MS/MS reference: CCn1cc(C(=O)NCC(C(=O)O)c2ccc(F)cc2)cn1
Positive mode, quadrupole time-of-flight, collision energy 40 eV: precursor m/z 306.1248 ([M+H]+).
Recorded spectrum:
```
* 123.056 -> 999,
* 95.024 -> 497 = C4H3N2O+
```
